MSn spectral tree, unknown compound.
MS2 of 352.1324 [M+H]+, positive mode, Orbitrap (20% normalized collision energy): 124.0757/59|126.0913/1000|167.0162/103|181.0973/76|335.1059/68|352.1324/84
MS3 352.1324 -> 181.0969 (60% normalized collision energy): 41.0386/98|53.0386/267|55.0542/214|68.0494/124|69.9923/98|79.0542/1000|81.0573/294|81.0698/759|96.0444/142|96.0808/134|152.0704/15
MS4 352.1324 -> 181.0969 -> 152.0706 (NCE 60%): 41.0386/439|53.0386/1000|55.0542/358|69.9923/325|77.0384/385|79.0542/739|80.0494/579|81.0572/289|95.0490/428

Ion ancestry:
C16H22N3O4S+ -(C7H9NO2S)-> C9H13N2O2+ -(CH3N)-> C8H10NO2+
Which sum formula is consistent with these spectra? C16H21N3O4S. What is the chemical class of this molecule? Benzenoids > Benzene and substituted derivatives > Benzenesulfonamides. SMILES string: CCC1=C(C)CN(C(=O)NCCc2ccc(S(N)(=O)=O)cc2)C1=O.
